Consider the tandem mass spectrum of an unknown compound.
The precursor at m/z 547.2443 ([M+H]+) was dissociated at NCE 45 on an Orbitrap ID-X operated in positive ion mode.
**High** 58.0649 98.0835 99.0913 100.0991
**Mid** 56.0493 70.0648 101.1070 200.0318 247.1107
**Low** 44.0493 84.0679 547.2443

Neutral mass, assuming [M+H]+: 547.2443 - 1.0073 = 546.2370 Da.
Searched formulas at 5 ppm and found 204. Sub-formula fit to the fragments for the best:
C27H31ClN10O -0.1 ppm, 100%
C26H31N10O2P +0.2 ppm, 100%
C24H34N8O5S -0.5 ppm, 100%
C31H34N2O7 +0.8 ppm, 100%
C30H29F3N6O +2.8 ppm, 100%
Same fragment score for C30H29F3N6O and C31H34N2O7; reported formula C30H29F3N6O (error +2.8 ppm, RDBE 18).
Annotated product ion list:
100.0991 C5H12N2+, loss of C25H18F3N4O
99.0913 C5H11N2+, loss of C25H19F3N4O
98.0835 C5H10N2+, loss of C25H20F3N4O
70.0648 C4H8N+, loss of C26H22F3N5O
58.0649 C3H8N+, loss of C27H22F3N5O
Substructure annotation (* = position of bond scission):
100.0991 *N1CCN(C)CC1
99.0913 *N1CCN(C)CC1
98.0835 *N1CCN(C)CC1
Solution: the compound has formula C30H29F3N6O and SMILES CCc1ccc(C(=O)Nc2cc(CN3CCN(C)CC3)cc(C(F)(F)F)c2)cc1C#Cc1cnc2ccnn2c1.
